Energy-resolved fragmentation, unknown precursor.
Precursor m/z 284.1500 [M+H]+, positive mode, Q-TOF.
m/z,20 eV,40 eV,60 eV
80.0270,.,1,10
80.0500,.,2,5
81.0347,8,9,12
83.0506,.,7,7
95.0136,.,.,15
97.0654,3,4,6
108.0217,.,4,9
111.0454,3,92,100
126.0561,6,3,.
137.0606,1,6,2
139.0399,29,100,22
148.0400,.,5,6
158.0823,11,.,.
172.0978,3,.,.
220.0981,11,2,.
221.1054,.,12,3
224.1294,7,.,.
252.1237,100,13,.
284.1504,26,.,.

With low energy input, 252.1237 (C13H18NO4+) is the prominent product ion; with high energy input, 111.0454 (C6H7O2+) is.
formula: C14H21NO5
smiles: C1(OC)CC(COC)N(C(=O)c2ccc(COC)o2)C1
